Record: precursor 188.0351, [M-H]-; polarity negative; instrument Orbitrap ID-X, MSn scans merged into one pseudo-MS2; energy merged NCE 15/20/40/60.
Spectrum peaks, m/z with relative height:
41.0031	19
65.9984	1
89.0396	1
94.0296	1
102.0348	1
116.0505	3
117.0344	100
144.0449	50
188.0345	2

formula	C10H7NO3
smiles	c1nc(-c2ccccc2)c(C(=O)O)o1
